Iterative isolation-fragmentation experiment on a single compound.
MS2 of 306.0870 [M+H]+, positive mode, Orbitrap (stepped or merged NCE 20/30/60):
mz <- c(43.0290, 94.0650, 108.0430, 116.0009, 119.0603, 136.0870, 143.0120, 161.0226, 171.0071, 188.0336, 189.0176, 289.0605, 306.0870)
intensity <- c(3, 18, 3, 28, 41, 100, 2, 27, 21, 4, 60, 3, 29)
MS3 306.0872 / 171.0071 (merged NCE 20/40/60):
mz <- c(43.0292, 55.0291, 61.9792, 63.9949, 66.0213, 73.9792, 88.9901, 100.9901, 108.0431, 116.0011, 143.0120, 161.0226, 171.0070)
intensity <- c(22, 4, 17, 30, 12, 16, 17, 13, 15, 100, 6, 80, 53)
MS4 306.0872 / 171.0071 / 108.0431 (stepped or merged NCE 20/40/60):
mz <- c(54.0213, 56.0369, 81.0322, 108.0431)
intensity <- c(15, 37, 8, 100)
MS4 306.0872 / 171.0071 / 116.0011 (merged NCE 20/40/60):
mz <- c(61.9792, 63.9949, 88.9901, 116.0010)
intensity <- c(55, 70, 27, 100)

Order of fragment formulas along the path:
C12H13ClN7O+, minus C7H9N3 gives C5H4ClN4O+, minus CClO gives C4H4N4+
C12H13ClN7O+, minus C7H9N3 gives C5H4ClN4O+, minus C2HNO gives C3H3ClN3+
1. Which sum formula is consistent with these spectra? C12H12ClN7O
2. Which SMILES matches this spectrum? c1(NC(N)=NC(=O)c2nc(Cl)c(N)nc2N)ccccc1
3. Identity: 3,5-diamino-6-chloro-N-(N-phenylcarbamimidoyl)pyrazine-2-carboxamide
